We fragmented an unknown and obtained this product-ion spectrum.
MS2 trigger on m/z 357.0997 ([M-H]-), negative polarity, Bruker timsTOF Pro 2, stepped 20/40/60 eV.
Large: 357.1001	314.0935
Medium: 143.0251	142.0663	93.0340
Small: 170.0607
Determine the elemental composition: C20H14N4O3
Enter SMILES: O=C(Nc1cccc(-c2nnco2)c1)c1ccc(Oc2ccccc2)nc1
